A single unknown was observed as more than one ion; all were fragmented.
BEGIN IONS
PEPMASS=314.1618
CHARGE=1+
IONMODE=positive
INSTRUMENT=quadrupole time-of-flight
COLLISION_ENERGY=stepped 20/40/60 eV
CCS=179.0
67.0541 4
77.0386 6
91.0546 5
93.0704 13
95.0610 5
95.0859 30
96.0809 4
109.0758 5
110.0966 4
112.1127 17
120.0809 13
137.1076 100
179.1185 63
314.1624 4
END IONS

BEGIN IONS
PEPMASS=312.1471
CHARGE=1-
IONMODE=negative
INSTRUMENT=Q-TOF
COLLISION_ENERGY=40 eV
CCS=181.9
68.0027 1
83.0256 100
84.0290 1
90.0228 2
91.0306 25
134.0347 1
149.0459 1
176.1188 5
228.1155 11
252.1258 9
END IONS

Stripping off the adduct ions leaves 313.1545 from 314.1618 as [M+H]+, 313.1544 from 312.1471 as [M-H]-.
formula: C16H19N5O2
fragments: from the [M+H]+ precursor, 179.1185 C10H15N2O+, 137.1076 C8H13N2+, 112.1127 C7H14N+, 95.0859 C7H11+, 93.0704 C7H9+
smiles: Cc1nc(C2(NC(=O)c3cc(C#N)c[nH]3)CCCCCC2)no1
